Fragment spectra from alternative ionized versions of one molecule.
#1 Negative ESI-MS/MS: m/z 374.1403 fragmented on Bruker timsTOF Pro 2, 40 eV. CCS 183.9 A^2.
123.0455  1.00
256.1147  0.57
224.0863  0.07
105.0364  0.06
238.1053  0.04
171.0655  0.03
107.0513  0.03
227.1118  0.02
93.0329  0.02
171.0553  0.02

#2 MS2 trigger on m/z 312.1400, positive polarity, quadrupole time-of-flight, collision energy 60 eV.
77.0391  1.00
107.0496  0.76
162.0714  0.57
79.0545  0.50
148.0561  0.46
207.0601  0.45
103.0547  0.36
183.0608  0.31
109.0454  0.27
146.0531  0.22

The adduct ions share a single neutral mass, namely 329.1421 from 374.1403 as [M+HCOO]-; 329.1433 from 312.1400 as [M+H-H2O]+.
FORMULA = C19H20FNO3
FRAGMENTS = from the [M+HCOO]- precursor, 256.1147 C16H15FNO-, 238.1053 C16H13FN-, 224.0863 C15H11FN-, 123.0455 C7H7O2-
SMILES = CC(Oc1cccc(CO)c1)C(=O)NC1(c2ccc(F)cc2)CC1
